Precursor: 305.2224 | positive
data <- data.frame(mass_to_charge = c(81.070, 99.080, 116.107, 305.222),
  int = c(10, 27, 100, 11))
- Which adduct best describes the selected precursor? [M+H]+
- What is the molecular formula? C18H28N2O2
- Parent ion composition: C18H29N2O2+
- Main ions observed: 116.107 C6H14NO+; 99.080 C6H11O+; 81.070 C6H9+
- Suggested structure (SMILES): Cc1ccccc1C(C)(C)CNC(=O)NC1CCCOCC1
- Substance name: 3-[2-methyl-2-(2-methylphenyl)propyl]-1-(oxepan-4-yl)urea
- MS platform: Orbitrap ID-X
- Energy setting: NCE 20%
